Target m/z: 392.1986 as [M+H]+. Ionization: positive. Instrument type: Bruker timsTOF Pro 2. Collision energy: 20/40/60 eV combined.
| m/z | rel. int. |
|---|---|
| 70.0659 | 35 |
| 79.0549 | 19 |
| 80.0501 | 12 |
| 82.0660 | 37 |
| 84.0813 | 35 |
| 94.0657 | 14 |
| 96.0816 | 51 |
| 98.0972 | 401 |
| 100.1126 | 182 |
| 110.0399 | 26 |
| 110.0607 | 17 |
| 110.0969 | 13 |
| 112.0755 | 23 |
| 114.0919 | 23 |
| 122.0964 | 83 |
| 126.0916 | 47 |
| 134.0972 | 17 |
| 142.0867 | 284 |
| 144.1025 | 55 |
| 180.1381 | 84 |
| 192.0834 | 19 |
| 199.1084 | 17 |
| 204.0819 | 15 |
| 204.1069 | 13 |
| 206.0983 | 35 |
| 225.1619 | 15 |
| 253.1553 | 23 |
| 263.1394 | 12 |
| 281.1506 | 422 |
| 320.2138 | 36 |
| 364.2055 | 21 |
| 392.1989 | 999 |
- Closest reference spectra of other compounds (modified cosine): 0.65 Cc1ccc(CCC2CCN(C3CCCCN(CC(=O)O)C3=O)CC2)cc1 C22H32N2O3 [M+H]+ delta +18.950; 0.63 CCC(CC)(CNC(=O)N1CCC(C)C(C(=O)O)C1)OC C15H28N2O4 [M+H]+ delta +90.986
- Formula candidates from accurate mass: C20H26FN3O4 (+1.5 ppm), C13H31F2N5O2S2 (+6.6 ppm), C13H31FN3O7P (+7.6 ppm); 77 CHNOPSFCl formulas within 10 ppm
- What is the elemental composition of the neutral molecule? C20H26FN3O4
- Formula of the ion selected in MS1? C20H27FN3O4+
- Please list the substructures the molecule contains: carboxylic acid, amide, lactam, tertiary amine, benzene ring, piperidine, aryl fluoride
- Identify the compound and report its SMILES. O=C(O)CN1CCCCC(N2CCC(C(=O)Nc3ccc(F)cc3)CC2)C1=O
